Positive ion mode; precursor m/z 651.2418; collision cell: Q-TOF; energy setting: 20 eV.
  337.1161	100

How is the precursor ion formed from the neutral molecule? [2M+Na]+
Uncharged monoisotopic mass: 314.1267
Best-fit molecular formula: C17H18N2O4
Identify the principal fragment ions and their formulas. 337.1161 C17H18N2NaO4+
